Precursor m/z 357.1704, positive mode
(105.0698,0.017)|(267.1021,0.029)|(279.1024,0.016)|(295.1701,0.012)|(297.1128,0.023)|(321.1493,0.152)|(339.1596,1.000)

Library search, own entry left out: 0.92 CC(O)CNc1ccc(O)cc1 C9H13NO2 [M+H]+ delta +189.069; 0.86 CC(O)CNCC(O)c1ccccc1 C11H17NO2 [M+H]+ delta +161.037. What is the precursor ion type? [M+H]+. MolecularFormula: C21H24O5. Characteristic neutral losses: H2O (water) to 339.1596; H4O2 (two waters) to 321.1493. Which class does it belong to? Phenylpropanoids and polyketides / Stilbenes. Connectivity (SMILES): COc1cc(CCc2ccccc2)c(C(=O)O)c2c1CC(C(C)(C)O)O2. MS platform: Orbitrap ID-X. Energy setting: NCE 15.
